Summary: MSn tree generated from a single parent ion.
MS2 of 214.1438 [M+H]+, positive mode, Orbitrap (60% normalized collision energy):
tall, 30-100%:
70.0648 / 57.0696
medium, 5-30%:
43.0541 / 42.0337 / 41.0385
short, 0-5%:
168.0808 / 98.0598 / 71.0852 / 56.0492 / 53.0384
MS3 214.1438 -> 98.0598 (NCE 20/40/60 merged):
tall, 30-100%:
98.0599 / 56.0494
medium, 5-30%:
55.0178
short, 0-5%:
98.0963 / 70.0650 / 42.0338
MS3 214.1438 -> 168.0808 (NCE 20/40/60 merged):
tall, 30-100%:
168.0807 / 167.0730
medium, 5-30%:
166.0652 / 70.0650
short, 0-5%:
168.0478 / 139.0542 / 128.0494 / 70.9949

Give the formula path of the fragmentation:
C11H20NO3+ -(C6H12O2)-> C5H8NO+
Identify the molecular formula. C11H19NO3
Annotation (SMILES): CC(C)(C)CC(=O)NC1(C(=O)O)CCC1
